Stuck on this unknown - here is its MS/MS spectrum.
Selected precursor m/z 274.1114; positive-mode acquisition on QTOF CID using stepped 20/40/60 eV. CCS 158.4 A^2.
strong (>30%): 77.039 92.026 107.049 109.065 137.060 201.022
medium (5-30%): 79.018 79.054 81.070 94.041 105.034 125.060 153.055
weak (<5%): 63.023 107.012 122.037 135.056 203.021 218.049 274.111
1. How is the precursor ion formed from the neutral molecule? [M+H]+
2. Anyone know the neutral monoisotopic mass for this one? 273.1035
3. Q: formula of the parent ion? C12H20NO4S+
4. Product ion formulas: 137.060 C8H9O2+; 109.065 C7H9O+; 77.039 C6H5+
5. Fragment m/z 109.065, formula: C7H9O+
6. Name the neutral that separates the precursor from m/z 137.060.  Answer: C4H11NO2S
7. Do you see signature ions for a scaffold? 77.039 = phenyl
8. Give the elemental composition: C12H19NO4S
9. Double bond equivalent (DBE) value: 4
10. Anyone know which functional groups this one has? methoxy; sulfonamide; benzene ring
11. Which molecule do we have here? 2,5-dimethoxy-N-(2-methylpropyl)benzene-1-sulfonamide
12. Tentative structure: COc1ccc(OC)c(S(=O)(=O)NCC(C)C)c1
